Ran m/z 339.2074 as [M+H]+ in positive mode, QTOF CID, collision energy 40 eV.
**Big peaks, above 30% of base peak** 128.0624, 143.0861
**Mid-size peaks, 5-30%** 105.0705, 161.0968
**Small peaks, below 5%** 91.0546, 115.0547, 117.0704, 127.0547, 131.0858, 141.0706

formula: C21H26N2O2
smiles: c1ccc(C(=O)NCC(=O)NCCc2ccccc2)c(CC(C)C)c1
